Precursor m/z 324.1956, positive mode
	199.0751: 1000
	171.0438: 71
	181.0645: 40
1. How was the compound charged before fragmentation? [M+H]+
2. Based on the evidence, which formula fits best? C21H25NO2
3. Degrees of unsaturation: 10
4. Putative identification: N-[2-(1-cyclohexen-1-yl)ethyl]-2-ethoxy-1-naphthamide
5. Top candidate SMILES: CCOc1ccc2ccccc2c1C(=O)NCCC1=CCCCC1
6. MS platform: Orbitrap ID-X
7. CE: 30% (normalized)
